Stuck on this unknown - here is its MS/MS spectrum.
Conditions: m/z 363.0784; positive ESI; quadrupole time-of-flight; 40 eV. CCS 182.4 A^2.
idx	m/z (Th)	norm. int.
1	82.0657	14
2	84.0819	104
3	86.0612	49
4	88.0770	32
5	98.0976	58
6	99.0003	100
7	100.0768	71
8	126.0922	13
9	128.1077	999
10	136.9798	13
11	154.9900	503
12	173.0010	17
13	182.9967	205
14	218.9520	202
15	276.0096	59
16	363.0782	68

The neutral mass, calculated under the [M+H]+ assumption, is 363.0784 - 1.0073 = 362.0711 Da.
Accurate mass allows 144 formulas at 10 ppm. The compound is C14H19ClN2O5S (+2.2 ppm, 6 rings plus double bonds).
My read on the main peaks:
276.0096 C10H11ClNO4S+, loss of morpholine (C4H9NO)
218.9520 C7H4ClO4S+, loss of C7H16N2O
154.9900 C7H4ClO2+, loss of C7H16N2O3S
128.1077 C7H14NO+, loss of C7H6ClNO4S
100.0768 C5H10NO+, loss of C9H10ClNO4S; methylene-morpholinium
98.0976 C6H12N+, loss of C8H8ClNO5S
88.0770 C4H10NO+, loss of C10H10ClNO4S
86.0612 C4H8NO+, loss of C10H12ClNO4S
84.0819 C5H10N+, loss of C9H10ClNO5S
Fragmentation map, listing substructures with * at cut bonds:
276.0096 *CC(C)NS(=O)(=O)c1ccc(C(=O)O)c(Cl)c1
218.9520 *S(=O)(=O)c1ccc(C(=O)O)c(Cl)c1
154.9900 *c1ccc(C(=O)O)c(Cl)c1
128.1077 *C(C)CN1CCOCC1
Pretty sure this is OC(=O)c1ccc(S(=O)(=O)NC(C)CN2CCOCC2)cc1Cl - formula checks out as C14H19ClN2O5S.
